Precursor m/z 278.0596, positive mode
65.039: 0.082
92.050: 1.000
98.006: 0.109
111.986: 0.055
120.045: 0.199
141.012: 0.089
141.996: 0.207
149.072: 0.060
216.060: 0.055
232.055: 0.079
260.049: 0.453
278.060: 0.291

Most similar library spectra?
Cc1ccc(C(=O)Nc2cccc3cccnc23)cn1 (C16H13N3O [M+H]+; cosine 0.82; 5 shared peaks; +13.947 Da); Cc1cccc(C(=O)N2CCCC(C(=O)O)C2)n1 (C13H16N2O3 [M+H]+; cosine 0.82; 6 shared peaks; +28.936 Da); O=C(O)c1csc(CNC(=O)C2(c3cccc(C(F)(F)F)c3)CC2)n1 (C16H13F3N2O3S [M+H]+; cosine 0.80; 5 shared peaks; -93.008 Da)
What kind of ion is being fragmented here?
[M+H]+
MONOISOTOPIC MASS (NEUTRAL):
277.0521
Q: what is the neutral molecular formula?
C12H11N3O3S
Molecular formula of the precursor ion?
C12H12N3O3S+
Substructures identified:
carboxylic acid; amide; pyridine; thiazole
Please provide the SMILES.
Cc1cccc(C(=O)NCc2nc(C(=O)O)cs2)n1
MS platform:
Bruker timsTOF Pro 2
Which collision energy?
stepped 20/40/60 eV
Collision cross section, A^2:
156.6
